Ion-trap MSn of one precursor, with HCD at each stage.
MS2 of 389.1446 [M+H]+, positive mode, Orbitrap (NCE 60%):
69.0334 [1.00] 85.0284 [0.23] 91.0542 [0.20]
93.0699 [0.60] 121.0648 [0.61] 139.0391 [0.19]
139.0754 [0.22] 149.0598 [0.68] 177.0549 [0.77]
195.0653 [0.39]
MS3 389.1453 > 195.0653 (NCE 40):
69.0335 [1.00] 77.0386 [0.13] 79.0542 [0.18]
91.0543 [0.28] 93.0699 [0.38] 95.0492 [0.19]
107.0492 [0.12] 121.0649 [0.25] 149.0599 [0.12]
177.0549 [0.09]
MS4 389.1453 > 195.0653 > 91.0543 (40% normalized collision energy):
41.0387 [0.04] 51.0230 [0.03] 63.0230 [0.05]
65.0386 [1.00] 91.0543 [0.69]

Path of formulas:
C17H25O10+ -(C7H14O6)-> C10H11O4+ -(C3H4O4)-> C7H7+
1. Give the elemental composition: C17H24O10
2. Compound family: Terpene glycosides
3. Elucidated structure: COC(=O)C1=COC(OC2OC(CO)C(O)C(O)C2O)C2C(C)CC(=O)C12
4. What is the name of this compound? Verbenalin
